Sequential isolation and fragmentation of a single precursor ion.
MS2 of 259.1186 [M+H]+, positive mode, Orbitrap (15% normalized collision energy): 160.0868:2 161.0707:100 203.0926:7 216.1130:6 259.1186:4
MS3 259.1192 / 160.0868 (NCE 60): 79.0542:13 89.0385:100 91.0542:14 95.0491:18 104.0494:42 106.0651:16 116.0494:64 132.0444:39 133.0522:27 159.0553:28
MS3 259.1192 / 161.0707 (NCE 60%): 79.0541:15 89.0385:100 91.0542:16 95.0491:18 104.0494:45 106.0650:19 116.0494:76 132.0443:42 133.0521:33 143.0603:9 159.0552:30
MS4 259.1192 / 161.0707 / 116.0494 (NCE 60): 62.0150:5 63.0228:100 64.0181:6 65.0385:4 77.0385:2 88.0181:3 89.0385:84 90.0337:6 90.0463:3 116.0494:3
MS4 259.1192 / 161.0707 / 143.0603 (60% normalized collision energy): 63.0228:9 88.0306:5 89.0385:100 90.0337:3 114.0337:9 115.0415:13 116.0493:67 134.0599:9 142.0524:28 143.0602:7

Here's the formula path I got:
C13H15N4O2+, minus C4H5NO2 gives C9H10N3+
C13H15N4O2+, minus C4H6N2O gives C9H9N2O+, minus CH3NO gives C8H6N+
C13H15N4O2+, minus C4H6N2O gives C9H9N2O+, minus H2O gives C9H7N2+
FORMULA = C13H14N4O2
SMILES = CCc1nc(CNc2cccc3c2C(=O)NC3)no1
